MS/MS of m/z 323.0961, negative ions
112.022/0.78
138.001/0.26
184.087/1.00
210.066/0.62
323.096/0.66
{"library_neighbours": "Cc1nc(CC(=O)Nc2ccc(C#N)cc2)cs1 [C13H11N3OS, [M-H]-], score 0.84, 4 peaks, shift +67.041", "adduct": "[M-H]-", "neutral_mass": "324.1045", "candidate_formulas": "C14H14F2N4O3 (-0.1 ppm), C11H18ClF5N2O (+1.8 ppm), C18H17N2O2P (+1.9 ppm), C17H16N4OS (-3.4 ppm), C18H22Cl2O (-4.3 ppm); 33 CHNOPSFCl formulas within 5 ppm", "formula": "C17H16N4OS", "fragments": "210.066 C12H8N3O-, 184.087 C11H10N3-, 138.001 C6H4NOS-, 112.022 C5H6NS-", "rdbe": "12", "smiles": "O=C(NCc1cccs1)NCc1cccnc1-c1cccnc1", "instrument": "Orbitrap ID-X", "collision_energy": "NCE 20"}
